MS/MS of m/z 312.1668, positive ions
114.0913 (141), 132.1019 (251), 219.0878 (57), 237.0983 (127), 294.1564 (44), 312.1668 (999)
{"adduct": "[M+H]+", "formula": "C13H21N5O4", "precursor_ion": "C13H22N5O4+", "groups": "alcohol; tertiary amine; imidazole; pyrimidine", "smiles": "CN(CCO)CC(O)Cn1cnc2c1c(=O)n(C)c(=O)n2C", "name": "Xanthinol", "instrument": "Orbitrap ID-X", "collision_energy": "NCE 20%"}
